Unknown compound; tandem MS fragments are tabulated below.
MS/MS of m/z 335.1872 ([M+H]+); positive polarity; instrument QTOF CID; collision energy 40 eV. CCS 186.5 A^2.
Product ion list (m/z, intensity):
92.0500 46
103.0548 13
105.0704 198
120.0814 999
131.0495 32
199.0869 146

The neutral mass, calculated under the [M+H]+ assumption, is 335.1872 - 1.0073 = 334.1799 Da.
formula_candidates=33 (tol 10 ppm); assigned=C20H22N4O; error=+1.7 ppm; rdbe=12
Which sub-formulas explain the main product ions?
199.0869 C12H11N2O+, loss of C8H12N2
120.0814 C8H10N+, loss of C12H13N3O
105.0704 C8H9+, loss of C12H14N4O
92.0500 C6H6N+, loss of C14H17N3O
Here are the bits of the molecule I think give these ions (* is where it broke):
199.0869 *C(=O)c1ccn(CCc2ccccc2)n1
120.0814 *CCc1ncccc1C
105.0704 *CCc1ccccc1
92.0500 *c1ncccc1C
In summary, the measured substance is c1cn(CCc2ccccc2)nc1C(=O)NCCc1ncccc1C, of composition C20H22N4O.
